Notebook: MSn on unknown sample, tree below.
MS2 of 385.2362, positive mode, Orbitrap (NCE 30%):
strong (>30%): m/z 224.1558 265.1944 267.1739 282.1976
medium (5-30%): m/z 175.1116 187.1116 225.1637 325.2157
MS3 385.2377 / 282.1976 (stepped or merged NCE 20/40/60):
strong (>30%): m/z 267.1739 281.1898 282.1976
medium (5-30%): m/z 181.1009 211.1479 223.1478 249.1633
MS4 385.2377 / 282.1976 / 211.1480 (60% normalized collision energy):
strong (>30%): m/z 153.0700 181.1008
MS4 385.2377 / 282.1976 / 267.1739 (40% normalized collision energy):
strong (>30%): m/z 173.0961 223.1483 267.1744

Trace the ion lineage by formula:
C24H33O4+, minus C4H7O3 gives C20H26O+, minus C4H7O gives C16H19+
C24H33O4+, minus C4H7O3 gives C20H26O+, minus CH3 gives C19H23O+
How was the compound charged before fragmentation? [M+H]+. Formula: C24H32O4. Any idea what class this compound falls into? Pregnane steroids. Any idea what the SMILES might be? C12=CC(=O)CCC1(C)C1CCC3(C)C(CCC3(OC(C)=O)C(C)=O)C1C=C2C. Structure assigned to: Megestrol acetate.
